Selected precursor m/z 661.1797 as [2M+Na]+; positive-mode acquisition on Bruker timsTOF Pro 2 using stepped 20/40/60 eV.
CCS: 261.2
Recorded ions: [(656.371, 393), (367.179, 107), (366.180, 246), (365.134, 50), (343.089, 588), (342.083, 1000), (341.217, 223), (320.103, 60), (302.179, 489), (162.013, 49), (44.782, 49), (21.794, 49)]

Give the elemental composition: C18H13N3O3
What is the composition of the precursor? C36H26N6NaO6+
Predicted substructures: amide, benzene ring, furan
2D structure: Cc1c(C(=O)Nc2nonc2-c2ccccc2)oc2ccccc12
